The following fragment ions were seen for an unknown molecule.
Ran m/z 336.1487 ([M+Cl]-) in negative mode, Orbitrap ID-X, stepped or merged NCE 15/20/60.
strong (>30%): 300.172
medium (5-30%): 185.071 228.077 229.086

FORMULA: C17H23N3O2
GROUPS: amide, benzene ring, pyrazole
SMILES: CCCCCOc1ccc(C(=O)Nc2cc(C)nn2C)cc1
